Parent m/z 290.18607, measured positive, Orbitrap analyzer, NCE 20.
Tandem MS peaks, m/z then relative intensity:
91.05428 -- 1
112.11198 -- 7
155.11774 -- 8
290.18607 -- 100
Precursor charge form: [M+H]+. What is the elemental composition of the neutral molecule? C16H23N3O2. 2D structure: CCN1CCCC1CNC(=O)C(=O)NCc1ccccc1.
